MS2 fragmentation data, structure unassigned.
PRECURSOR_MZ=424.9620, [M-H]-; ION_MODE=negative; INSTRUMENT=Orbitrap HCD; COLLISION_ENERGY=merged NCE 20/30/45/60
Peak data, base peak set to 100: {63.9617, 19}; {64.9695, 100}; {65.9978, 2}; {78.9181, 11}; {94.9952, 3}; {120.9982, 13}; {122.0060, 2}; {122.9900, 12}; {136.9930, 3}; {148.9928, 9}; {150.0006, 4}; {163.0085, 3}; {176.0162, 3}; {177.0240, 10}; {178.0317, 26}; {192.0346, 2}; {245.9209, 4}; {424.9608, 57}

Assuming [M-H]-, what neutral mass results? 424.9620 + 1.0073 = 425.9693 Da.
The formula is C16H15BrN2O3S2 (-3.5 ppm, RDBE 10).
Fragment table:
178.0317 C9H8NOS-, loss of C7H6BrNO2S
177.0240 C9H7NOS-, loss of C7H7BrNO2S
150.0006 C7H4NOS-, loss of C9H10BrNO2S
148.9928 C7H3NOS-, loss of C9H11BrNO2S
120.9982 C6H3NS-, loss of C10H11BrNO3S
78.9181 Br-, loss of C16H14N2O3S2; bromide
64.9695 HO2S-, loss of C16H13BrN2OS
63.9617 O2S-, loss of C16H14BrN2OS
Likely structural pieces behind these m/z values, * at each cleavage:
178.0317 *c1cc(-c2cc(CC)no2)cs1
177.0240 *c1cc(-c2cc(CC)no2)cs1
150.0006 *c1cc(-c2csc(*)c2)on1
148.9928 *c1cc(-c2csc(*)c2)on1
What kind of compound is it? Benzenoids > Benzene and substituted derivatives > Halobenzenes
Our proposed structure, CCc1cc(-c2csc(S(=O)(=O)NCc3ccc(Br)cc3)c2)on1, matches the formula C16H15BrN2O3S2.
